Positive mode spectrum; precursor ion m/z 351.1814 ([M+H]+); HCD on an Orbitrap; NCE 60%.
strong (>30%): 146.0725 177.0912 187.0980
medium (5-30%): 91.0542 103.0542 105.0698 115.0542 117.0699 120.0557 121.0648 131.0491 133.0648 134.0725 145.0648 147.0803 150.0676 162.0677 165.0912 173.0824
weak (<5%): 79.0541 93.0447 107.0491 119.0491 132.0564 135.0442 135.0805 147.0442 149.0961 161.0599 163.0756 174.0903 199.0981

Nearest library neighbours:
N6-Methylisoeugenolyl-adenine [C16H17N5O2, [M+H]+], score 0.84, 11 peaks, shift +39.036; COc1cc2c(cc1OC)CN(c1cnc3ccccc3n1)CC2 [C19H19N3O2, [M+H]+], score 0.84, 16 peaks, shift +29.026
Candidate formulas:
C20H22N4O2 (-0.4 ppm), C10H20F2N10O2 (+0.7 ppm), C19H26O6 (+3.4 ppm), C13H19FN10O (+4.0 ppm); 23 CHNOPSFCl formulas within 5 ppm
Give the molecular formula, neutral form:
C20H22N4O2
Fingerprint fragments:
121.0648 = methoxybenzyl; 91.0542 = benzyl/tropylium
Resolved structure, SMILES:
COc1cc2c(cc1OC)CN(c1nccn3nc(C4CC4)cc13)CC2
